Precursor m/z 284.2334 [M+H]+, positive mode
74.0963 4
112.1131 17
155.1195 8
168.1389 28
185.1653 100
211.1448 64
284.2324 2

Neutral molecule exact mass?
283.2260
Give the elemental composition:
C15H29N3O2
Total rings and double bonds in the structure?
3
In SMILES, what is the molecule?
CCC(=O)N1CCCC(C(C)NC(=O)NC(C)(C)C)C1
Instrument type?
Bruker timsTOF Pro 2
Collision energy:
20 eV
CCS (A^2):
169.9
